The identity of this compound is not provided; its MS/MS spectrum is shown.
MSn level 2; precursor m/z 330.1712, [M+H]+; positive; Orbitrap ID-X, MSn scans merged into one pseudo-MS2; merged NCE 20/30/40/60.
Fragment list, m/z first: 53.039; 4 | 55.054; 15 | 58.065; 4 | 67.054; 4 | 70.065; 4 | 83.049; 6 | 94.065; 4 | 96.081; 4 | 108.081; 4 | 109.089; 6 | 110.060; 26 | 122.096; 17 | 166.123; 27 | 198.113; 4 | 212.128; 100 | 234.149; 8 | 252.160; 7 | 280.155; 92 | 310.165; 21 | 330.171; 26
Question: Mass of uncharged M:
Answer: 329.1639
Question: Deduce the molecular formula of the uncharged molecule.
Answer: C16H24FNO5
Question: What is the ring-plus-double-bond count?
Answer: 5
Question: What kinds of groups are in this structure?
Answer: carboxylic acid, amide, piperidine
Question: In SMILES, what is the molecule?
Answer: O=C(O)C1CCC(C2CCN(C(=O)C3(F)CCOCC3)CC2)O1
